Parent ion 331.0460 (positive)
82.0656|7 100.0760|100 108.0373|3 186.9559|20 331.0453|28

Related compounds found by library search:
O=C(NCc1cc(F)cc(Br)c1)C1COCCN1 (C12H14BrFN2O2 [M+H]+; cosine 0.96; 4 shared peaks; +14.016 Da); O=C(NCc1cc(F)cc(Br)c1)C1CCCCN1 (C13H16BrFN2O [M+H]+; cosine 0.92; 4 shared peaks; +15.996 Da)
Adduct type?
[M+H]+
So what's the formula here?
C13H16BrFN2O2
Assign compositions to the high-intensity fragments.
186.9559 C7H5BrF+; 100.0760 C5H10NO+; 82.0656 C5H8N+
Compound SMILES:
CC1OCCNC1C(=O)NCc1ccc(F)cc1Br
MS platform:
Bruker timsTOF Pro 2
Energy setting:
20/40/60 eV combined
Collision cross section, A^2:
167.9
